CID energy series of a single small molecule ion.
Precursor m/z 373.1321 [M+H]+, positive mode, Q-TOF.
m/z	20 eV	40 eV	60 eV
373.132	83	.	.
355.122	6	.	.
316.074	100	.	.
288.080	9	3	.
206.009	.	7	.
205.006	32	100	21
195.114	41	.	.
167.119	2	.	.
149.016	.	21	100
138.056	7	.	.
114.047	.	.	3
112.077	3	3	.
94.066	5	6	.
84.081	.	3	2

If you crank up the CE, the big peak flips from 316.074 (C17H15ClNO3+) to 149.016 (C9H6Cl+).
Question: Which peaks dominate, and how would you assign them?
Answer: 316.074 C17H15ClNO3+; 205.006 C11H6ClO2+; 149.016 C9H6Cl+
Question: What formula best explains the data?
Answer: C20H21ClN2O3
Question: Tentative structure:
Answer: O=C(NC1CC1)C1CCCN(C(=O)c2ccc(-c3ccccc3Cl)o2)C1
Question: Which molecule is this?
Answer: 1-[5-(2-chlorophenyl)furan-2-carbonyl]-N-cyclopropylpiperidine-3-carboxamide
